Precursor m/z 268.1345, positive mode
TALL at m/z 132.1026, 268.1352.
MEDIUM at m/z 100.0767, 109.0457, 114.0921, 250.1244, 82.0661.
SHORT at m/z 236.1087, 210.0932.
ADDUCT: [M+H]+
CANDIDATE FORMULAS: C14H18FNO3 (+0.6 ppm), C12H20F3NS (+1.4 ppm), C10H17N7S (+2.3 ppm), C8H19FN5O2P (+4.4 ppm), C12H17F4NO (+9.7 ppm); 16 CHNOPSFCl formulas within 10 ppm
FORMULA: C14H18FNO3
PRECURSOR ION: C14H19FNO3+
FRAGMENTS: 250.1244 C14H17FNO2+, 236.1087 C13H15FNO2+, 132.1026 C6H14NO2+, 114.0921 C6H12NO+, 109.0457 C7H6F+, 100.0767 C5H10NO+, 82.0661 C5H8N+
DIAGNOSTIC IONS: 109.0457 = fluorobenzyl
NAME: 2-(2-fluorophenyl)-1-[(2S,4R)-2-(hydroxymethyl)-4-methoxypyrrolidin-1-yl]ethan-1-one
SMILES: COC1CC(CO)N(C(=O)Cc2ccccc2F)C1
INSTRUMENT: Bruker timsTOF Pro 2
COLLISION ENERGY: 20 eV
CCS: 156.9
